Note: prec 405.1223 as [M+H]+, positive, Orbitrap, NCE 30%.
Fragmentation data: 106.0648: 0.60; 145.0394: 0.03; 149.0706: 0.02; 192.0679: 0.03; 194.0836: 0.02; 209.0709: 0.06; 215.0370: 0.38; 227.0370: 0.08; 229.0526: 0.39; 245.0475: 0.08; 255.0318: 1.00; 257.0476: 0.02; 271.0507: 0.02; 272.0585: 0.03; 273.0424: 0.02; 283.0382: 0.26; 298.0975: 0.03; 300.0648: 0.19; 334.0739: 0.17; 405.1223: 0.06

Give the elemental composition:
C21H17ClN6O
Key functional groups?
amide, benzene ring, pyridine, aryl chloride
What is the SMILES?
CC(NC(=O)c1nnn(-c2ccccc2Cl)c1-c1ccccn1)c1cccnc1
